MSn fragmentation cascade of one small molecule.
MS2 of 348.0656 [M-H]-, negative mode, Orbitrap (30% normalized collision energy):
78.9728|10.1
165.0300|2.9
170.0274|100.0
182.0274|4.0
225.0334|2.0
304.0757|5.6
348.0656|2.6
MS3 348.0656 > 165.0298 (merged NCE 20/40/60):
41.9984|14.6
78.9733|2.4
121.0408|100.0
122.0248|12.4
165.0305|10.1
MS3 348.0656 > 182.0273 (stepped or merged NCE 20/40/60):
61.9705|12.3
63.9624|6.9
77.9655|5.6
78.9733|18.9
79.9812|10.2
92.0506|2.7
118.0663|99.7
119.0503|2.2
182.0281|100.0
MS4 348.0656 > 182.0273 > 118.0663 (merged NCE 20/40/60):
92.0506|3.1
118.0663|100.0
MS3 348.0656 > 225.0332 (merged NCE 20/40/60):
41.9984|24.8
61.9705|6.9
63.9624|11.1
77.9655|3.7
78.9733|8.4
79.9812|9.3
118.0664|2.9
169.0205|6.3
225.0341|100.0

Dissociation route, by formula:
C15H14N3O5S- -(C8H9NO2S)-> C7H5N2O3-
C15H14N3O5S- -(C7H6N2O3)-> C8H8NO2S- -(O2S)-> C8H8N-
C15H14N3O5S- -(C6H5NO2)-> C9H9N2O3S-
1. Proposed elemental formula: C15H15N3O5S
2. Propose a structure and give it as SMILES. NS(=O)(=O)c1ccc(CCNC(=O)c2ccnc(C(=O)O)c2)cc1
